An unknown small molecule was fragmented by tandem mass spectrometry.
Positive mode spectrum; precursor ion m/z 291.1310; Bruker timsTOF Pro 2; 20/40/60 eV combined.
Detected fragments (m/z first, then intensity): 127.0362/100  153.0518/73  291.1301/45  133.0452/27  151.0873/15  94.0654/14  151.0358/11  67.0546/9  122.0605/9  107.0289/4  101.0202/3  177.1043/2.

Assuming [M+H-H2O]+, subtracting the adduct gives 291.1310 + 17.0033 = 308.1343 Da for the neutral.
The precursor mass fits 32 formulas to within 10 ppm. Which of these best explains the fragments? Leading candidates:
C13H19F3N2O3 -1.6 ppm, 84%
C7H20F3N6O2P +1.8 ppm, 88%
C16H18F2N2O2 +2.1 ppm, 98%
C9H15F3N8O +7.1 ppm, 89%
C13H22F2N2O2S -8.8 ppm, 84%
Note: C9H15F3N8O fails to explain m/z 151.0873, but C16H18F2N2O2 accounts for it as C8H11N2O+.
best_formula=C16H18F2N2O2 ppm_error=+2.1 rdbe=8
Here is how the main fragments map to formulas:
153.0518 C9H7F2+, loss of C7H10N2O
151.0873 C8H11N2O+, loss of C8H6F2
133.0452 C9H6F+, loss of C7H11FN2O
127.0362 C7H5F2+, loss of C9H12N2O
94.0654 C6H8N+, loss of C10H9F2NO
Likely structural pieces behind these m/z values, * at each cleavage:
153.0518 *CC(*)Cc1ccc(F)cc1F
151.0873 *CNC(=O)C1(C#N)CCCC1
127.0362 *Cc1ccc(F)cc1F
94.0654 *C1(C#N)CCCC1
The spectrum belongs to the C16H18F2N2O2 compound N#CC1(C(=O)NCC(O)Cc2ccc(F)cc2F)CCCC1.
Heads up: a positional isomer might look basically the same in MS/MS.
